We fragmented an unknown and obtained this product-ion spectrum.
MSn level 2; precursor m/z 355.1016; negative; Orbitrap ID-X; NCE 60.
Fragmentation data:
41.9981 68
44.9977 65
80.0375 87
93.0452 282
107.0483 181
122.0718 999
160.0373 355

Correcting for [M+HCOO]-, the parent compound comes out at 355.1016 - 44.9982 = 310.1034 Da.
5 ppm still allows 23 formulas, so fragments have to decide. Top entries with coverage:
C12H18N6S2 -0.1 ppm, 100%
C12H10N10O -1.6 ppm, 100%
C14H13F3N4O -2.4 ppm, 100%
C7H10F4N10 +2.6 ppm, 100%
C11H14N6O5 +2.7 ppm, 100%
Fragments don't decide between C14H13F3N4O and C12H18N6S2 here. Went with C14H13F3N4O (-2.4 ppm, RDBE 9).
Annotated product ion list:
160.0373 C7H5F3N-, loss of C8H9N3O3
122.0718 C6H8N3-, loss of C9H6F3NO3
107.0483 C5H5N3-, loss of C10H9F3NO3
93.0452 C5H5N2-, loss of C10H9F3N2O3
80.0375 C4H4N2-, loss of C11H10F3N2O3
41.9981 CNO-, loss of C14H14F3N3O2; cyanate
For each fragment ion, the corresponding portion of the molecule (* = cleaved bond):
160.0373 *Nc1ccccc1C(F)(F)F
122.0718 *N1CCc2nc[nH]c2C1
Conclusion: N-[2-(TRIFLUOROMETHYL)PHENYL]-1H,4H,5H,6H,7H-IMIDAZO[4,5-C]PYRIDINE-5-CARBOXAMIDE, C14H13F3N4O, O=C(Nc1ccccc1C(F)(F)F)N1CCc2nc[nH]c2C1.
